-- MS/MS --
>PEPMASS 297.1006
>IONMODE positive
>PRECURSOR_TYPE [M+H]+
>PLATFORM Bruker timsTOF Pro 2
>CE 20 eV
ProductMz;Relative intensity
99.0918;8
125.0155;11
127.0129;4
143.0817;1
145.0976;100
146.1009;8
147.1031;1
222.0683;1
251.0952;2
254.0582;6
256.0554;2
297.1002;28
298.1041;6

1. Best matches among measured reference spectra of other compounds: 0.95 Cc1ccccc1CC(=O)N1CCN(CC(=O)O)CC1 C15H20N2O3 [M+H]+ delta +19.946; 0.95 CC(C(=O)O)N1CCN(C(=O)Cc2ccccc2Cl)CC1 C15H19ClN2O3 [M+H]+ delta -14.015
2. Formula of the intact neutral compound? C14H17ClN2O3
3. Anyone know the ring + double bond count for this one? 7
4. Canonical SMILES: O=C(O)CN1CCN(C(=O)Cc2ccccc2Cl)CC1
